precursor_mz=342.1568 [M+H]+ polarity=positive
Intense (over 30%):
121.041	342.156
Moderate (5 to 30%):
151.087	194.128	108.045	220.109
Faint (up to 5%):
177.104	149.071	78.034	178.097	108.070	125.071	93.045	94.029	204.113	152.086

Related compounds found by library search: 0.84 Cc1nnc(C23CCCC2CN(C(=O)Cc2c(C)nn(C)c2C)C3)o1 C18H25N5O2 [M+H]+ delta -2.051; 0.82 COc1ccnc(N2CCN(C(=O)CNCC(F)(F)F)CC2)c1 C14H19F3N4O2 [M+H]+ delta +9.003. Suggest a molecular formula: C17H19N5O3. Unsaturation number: 11. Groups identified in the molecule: amide, methoxy, pyridine, piperazine. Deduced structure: COc1ccnc(N2CCN(C(=O)C(=O)Nc3cccnc3)CC2)c1. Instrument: Bruker timsTOF Pro 2. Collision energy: 20/40/60 eV combined. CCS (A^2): 182.1.
